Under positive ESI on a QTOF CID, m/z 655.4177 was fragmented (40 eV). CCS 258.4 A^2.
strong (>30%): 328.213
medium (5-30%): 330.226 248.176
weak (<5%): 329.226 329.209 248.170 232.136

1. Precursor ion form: [2M+H]+
2. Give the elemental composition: C18H25N5O
3. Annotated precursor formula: C36H51N10O2+
4. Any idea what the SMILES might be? CCN1CCN(c2cccc(NC(=O)c3cnn(C)c3C)c2)CC1
